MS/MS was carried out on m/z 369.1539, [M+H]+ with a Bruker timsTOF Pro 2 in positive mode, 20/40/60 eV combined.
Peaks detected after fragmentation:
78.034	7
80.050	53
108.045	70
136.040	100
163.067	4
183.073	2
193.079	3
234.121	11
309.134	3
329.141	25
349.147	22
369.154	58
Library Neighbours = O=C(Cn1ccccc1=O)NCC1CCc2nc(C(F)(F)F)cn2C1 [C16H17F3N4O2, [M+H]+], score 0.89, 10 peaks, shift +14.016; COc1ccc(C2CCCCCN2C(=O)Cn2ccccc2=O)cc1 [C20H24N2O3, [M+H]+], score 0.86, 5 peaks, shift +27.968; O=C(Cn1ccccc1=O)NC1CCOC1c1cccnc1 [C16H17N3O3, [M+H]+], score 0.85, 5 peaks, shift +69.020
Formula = C17H19F3N4O2
Fragments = 136.040 C7H6NO2+; 108.045 C6H6NO+; 80.050 C5H6N+
Groups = amide; pyridine; imidazole; trifluoromethyl
Smiles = CN(CC1CCc2nc(C(F)(F)F)cn2C1)C(=O)Cn1ccccc1=O
